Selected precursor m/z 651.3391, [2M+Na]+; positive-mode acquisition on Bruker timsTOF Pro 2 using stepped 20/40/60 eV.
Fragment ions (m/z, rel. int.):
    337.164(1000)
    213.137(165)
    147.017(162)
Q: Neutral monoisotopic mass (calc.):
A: 314.1743
Q: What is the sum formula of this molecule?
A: C17H22N4O2
Q: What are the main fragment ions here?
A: 337.164 C17H22N4NaO2+; 213.137 C12H18N2Na+; 147.017 C5H4N2NaO2+
Q: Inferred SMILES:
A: c1(C)cc(NC(=O)N2CCN(c3cccc(C)c3C)CC2)no1
